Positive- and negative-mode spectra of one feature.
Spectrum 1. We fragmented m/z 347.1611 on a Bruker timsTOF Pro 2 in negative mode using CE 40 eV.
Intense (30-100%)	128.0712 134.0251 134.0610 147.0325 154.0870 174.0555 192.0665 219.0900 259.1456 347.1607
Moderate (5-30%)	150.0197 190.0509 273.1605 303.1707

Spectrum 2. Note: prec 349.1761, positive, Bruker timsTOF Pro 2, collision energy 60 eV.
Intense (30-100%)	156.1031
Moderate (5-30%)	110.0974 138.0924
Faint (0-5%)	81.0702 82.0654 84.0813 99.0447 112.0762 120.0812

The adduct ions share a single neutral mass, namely 348.1684 from 347.1611 as [M-H]-; 348.1688 from 349.1761 as [M+H]+.
Formula: C18H24N2O5
Fragments: from the [M-H]- precursor, 219.0900 C12H13NO3-, 192.0665 C10H10NO3-, 154.0870 C8H12NO2-, 134.0610 C8H8NO-, 128.0712 C6H10NO2-
Smiles: CC(C(=O)Nc1ccc2c(c1)OCCCO2)N1CCC(C(=O)O)CC1
